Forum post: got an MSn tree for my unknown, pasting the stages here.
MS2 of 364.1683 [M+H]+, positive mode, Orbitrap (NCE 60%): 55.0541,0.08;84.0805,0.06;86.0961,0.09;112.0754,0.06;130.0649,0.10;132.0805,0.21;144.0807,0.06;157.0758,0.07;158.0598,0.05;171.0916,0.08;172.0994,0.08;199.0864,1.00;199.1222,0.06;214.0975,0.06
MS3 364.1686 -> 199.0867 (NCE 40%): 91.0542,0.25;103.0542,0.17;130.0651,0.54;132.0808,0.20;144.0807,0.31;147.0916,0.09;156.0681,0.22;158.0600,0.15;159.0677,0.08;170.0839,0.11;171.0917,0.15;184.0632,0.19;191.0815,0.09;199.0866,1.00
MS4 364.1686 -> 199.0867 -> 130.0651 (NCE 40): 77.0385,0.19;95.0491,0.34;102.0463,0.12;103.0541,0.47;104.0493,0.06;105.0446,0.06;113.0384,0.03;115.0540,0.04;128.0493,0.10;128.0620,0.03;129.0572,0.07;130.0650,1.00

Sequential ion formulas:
C18H26N3O3S+ -(C6H15NO2S)-> C12H11N2O+
Formula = C18H25N3O3S
Smiles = Cc1ccccc1-n1ncc(C(=O)N(C)CC(C)(C)S(C)(=O)=O)c1C
